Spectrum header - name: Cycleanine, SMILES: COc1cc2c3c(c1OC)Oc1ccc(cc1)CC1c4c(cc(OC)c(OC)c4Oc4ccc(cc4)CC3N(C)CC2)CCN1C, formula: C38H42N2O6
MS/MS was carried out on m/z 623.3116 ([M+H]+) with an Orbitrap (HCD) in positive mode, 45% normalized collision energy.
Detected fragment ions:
{190.086, 40} {204.102, 38} {281.117, 47} {311.152, 100} {312.160, 61} {381.181, 75} {400.191, 70} {623.310, 42}
